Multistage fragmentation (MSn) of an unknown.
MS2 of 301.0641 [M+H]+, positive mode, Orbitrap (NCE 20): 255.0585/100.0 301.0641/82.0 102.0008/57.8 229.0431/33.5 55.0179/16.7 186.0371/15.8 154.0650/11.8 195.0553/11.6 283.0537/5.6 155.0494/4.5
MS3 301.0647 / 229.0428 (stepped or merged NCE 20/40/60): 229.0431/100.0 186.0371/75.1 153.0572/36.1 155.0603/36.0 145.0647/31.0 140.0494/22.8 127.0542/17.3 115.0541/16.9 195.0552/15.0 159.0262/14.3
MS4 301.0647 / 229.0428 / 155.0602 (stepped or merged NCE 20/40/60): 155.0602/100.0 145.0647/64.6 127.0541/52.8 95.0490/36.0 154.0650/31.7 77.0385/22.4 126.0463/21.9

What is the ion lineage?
C15H13N2O3S+, minus C3H4O2 gives C12H9N2OS+
Q: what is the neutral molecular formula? C15H12N2O3S
Identify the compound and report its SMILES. O=C(O)CCSc1nnc(-c2ccc3ccccc3c2)o1
